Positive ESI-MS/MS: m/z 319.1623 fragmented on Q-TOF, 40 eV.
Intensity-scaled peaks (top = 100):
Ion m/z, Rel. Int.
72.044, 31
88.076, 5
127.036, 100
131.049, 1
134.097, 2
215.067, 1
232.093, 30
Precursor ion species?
[M+H]+
Assigned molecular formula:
C18H20F2N2O
Top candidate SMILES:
CN(C)C(=O)CC(NCc1cc(F)cc(F)c1)c1ccccc1
Putative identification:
3-{[(3,5-difluorophenyl)methyl]amino}-N,N-dimethyl-3-phenylpropanamide
